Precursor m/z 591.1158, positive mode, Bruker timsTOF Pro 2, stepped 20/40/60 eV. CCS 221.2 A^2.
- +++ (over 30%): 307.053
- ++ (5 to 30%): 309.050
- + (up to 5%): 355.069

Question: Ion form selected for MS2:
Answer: [2M+Na]+
Question: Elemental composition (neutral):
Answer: C12H13FN2O3S
